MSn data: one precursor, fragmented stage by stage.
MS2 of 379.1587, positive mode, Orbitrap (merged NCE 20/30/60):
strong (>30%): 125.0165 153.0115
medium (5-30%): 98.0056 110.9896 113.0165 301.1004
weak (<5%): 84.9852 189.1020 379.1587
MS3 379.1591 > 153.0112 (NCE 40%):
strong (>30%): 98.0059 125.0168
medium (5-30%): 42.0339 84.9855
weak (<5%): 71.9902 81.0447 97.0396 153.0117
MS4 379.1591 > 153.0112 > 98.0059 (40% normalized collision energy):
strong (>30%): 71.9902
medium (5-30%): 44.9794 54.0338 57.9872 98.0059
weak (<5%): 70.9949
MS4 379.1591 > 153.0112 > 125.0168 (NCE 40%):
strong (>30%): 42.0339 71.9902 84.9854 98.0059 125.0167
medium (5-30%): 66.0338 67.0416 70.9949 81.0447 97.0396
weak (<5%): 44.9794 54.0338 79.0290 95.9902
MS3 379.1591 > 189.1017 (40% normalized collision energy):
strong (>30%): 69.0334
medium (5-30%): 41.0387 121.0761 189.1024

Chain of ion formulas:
C21H23N4OS+ -(C15H18N2)-> C6H5N2OS+ -(C2HNO)-> C4H4NS+
C21H23N4OS+ -(C15H18N2)-> C6H5N2OS+ -(CO)-> C5H5N2S+
- Ion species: [M+H]+
- Neutral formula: C21H22N4OS
- Compound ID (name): N-(10-cyano-1,2,3,4,5,6,7,8-octahydrophenanthren-9-yl)-2-(pyrimidin-2-ylsulfanyl)acetamide
- Canonical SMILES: C1CCCc2c(C#N)c(NC(=O)CSc3ncccn3)c3c(c21)CCCC3
